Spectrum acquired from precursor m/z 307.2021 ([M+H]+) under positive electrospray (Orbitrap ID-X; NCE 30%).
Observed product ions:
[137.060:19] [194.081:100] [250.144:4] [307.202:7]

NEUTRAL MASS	306.1943
PRECURSOR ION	C17H27N2O3+
FRAGMENTS	250.144 C14H20NO3+; 194.081 C10H12NO3+; 137.060 C8H9O2+
FORMULA	C17H26N2O3
RDBE	6
GROUPS	amide; methoxy; secondary amine; benzene ring
SMILES	COc1cccc(CNC2CC2)c1OCC(=O)NC(C)(C)C
